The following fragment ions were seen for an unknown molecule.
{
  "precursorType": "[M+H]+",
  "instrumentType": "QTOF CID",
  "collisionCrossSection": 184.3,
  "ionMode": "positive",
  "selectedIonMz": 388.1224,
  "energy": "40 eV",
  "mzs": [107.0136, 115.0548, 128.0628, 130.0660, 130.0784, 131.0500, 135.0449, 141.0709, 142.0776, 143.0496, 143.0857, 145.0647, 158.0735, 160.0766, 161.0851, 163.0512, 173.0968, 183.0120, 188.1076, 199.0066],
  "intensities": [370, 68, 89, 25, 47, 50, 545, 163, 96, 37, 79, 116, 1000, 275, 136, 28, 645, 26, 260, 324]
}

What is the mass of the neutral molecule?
387.1140
What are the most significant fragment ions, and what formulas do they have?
173.0968 C12H13O+; 158.0735 C11H10O+; 135.0449 C8H7O2+
Give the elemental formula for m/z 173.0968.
C12H13O+
m/z 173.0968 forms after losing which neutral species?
C8H9NO4S
Composition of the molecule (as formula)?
C20H21NO5S
Anyone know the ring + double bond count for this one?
11
Which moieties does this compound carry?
methoxy, sulfonamide, benzene ring
SMILES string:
COc1ccc2c(c1)C1(CC1)CN(S(=O)(=O)c1cccc3c1OCCO3)C2
